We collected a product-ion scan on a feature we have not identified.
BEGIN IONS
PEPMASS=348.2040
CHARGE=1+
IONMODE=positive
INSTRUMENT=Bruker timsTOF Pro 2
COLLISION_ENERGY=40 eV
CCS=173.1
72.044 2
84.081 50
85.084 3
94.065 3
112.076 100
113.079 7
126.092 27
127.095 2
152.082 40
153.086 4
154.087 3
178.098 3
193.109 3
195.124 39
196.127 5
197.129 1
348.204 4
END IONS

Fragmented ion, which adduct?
[M+H]+
Uncharged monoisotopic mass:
347.1957
What's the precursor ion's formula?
C17H26N5O3+
Single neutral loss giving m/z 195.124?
C8H11NO2
Which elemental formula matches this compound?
C17H25N5O3
Which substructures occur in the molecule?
amide, methoxy, aniline nitrogen, piperidine, piperazine, pyrimidine
Compound:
1-{4-[4-(4-methoxypyrimidin-2-yl)piperazine-1-carbonyl]piperidin-1-yl}ethan-1-one
Output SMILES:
COc1ccnc(N2CCN(C(=O)C3CCN(C(C)=O)CC3)CC2)n1
